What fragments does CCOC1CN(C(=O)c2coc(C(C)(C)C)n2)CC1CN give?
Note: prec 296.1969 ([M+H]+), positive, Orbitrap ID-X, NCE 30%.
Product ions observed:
| m/z | rel. int. | ion |
|---|---|---|
| 82.0650 | 100 | C5H8N+ |
| 232.1443 | 52 | C13H18N3O+ |
| 170.0810 | 34 |  |
| 205.1334 | 32 | C12H17N2O+ |
| 222.1600 | 23 | C12H20N3O+ |
| 250.1548 | 22 | C13H20N3O2+ |
| 296.1966 | 13 | C15H26N3O3+ |
| 233.1284 | 12 | C13H17N2O2+ |
| 221.1284 | 10 | C12H17N2O2+ |
| 70.0650 | 5 | C4H8N+ |
| 181.0970 | 4 | C9H13N2O2+ |
| 57.0698 | 4 | C4H9+ |
| 80.0493 | 4 | C5H6N+ |
| 149.0707 | 4 | C8H9N2O+ |
| 169.0970 | 3 | C8H13N2O2+ |
| 132.0442 | 3 | C8H6NO+ |
| 165.1020 | 2 | C9H13N2O+ |
